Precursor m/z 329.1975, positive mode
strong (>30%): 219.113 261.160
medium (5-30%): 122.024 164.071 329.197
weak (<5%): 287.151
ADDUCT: [M+H]+
CANDIDATE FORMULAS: C18H24N4O2 (+0.9 ppm), C11H24N10S (-1.2 ppm), C16H29N2O3P (-4.1 ppm), C18H29FO2S (+9.1 ppm), C15H28N4O2S (-9.4 ppm); 30 CHNOPSFCl formulas within 10 ppm
FORMULA: C18H24N4O2
NEUTRAL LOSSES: C3H6 (propene) to 287.151
SMILES: C1CCCC(Cn2cccn2)N1C(=O)c1ccc(OC(C)C)nc1
INSTRUMENT: Bruker timsTOF Pro 2
COLLISION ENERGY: 20 eV
CCS: 184.8
